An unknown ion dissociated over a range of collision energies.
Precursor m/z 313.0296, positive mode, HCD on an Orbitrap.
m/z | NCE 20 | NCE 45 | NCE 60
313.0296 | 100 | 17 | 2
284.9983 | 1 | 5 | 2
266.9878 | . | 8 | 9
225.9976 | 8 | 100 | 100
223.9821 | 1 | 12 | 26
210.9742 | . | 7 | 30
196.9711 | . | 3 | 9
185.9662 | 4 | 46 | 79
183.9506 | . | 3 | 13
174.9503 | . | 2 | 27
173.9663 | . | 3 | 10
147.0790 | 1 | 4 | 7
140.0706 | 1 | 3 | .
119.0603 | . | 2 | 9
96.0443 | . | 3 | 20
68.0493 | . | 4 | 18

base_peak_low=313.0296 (C11H14BrN4O2+); base_peak_high=225.9976 (C8H9BrN3+)
1. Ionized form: [M+H]+
2. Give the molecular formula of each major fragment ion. 225.9976 C8H9BrN3+, 223.9821 C8H7BrN3+, 185.9662 C5H5BrN3+, 183.9506 C5H3BrN3+, 96.0443 C5H6NO+, 68.0493 C4H6N+
3. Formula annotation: C11H13BrN4O2
4. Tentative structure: N1(c2ncc(Br)cn2)CCC(N2CCOC2=O)C1
